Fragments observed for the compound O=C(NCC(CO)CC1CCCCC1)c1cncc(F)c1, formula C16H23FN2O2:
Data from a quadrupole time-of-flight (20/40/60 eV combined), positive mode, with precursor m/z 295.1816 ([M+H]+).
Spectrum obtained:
          Mass  rel. int. (%)
=============================
        67.055              2
        76.019              5
        78.034              2
        79.055              2
        81.070             11
        95.086              9
        96.025             38
        98.040             21
       124.020             49
       126.035             10
       137.133              3
       141.046             10
       153.046              8
       277.171             10
       295.182            100
